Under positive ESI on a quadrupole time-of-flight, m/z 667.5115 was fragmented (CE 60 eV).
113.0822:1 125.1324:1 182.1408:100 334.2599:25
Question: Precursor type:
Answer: [2M+H]+
Question: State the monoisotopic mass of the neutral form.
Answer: 333.2529
Question: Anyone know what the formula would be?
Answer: C18H31N5O
Question: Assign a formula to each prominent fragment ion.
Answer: 334.2599 C18H32N5O+, 182.1408 C8H16N5+
Question: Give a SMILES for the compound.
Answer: Cc1nnc(N2CCN(C(=O)C3CC(C)CC(C)(C)C3)CC2)n1C
